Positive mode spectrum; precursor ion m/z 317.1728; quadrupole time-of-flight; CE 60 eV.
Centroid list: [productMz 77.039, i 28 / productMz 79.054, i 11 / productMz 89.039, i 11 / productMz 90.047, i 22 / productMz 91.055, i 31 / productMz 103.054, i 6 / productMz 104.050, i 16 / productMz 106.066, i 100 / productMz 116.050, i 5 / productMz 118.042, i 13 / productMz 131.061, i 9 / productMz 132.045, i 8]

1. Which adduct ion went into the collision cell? [M+H]+
2. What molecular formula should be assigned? C15H20N6O2
3. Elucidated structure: CCC(C)NC(=O)c1ccc(CNC(=O)Cn2cnnn2)cc1
